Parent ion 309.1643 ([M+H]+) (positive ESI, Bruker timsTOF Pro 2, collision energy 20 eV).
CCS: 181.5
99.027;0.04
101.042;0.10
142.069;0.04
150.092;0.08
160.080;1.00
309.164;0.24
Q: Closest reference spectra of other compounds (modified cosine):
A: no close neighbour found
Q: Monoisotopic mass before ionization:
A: 308.1558
Q: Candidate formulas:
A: C24H20 (+1.7 ppm), C15H29ClO2S (-2.1 ppm), C16H24N2O2S (+3.8 ppm), C15H23F3O3 (-9.4 ppm); 28 CHNOPSFCl formulas within 10 ppm
Q: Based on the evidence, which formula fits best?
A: C16H24N2O2S
Q: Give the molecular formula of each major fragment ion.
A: 160.080 C7H14NOS+, 150.092 C9H12NO+, 142.069 C7H12NS+, 101.042 C5H9S+, 99.027 C5H7S+
Q: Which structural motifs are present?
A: amide, alcohol, secondary amine, thioether, benzene ring
Q: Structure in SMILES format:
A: Cc1cccc(NC(=O)CC(C)NCC2(O)CCSC2)c1
